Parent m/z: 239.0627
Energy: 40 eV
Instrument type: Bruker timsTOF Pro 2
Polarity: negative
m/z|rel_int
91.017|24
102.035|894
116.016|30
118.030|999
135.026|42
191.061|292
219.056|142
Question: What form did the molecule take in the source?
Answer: [M-H]-
Question: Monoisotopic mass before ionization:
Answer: 240.0699
Question: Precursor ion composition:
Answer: C14H8FN2O-
Question: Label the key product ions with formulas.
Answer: 219.056 C14H7N2O-, 191.061 C13H7N2-, 118.030 C7H4NO-, 116.016 C7H2NO-, 102.035 C7H4N-
Question: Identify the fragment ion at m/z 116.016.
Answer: C7H2NO-
Question: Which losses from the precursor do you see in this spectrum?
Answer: FH (hydrogen fluoride) to 219.056
Question: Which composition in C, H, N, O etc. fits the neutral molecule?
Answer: C14H9FN2O
Question: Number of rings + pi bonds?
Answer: 11
Question: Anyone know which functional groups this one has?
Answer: amide, nitrile, benzene ring, aryl fluoride
Question: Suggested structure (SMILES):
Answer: c1cccc(NC(=O)c2cccc(C#N)c2)c1F
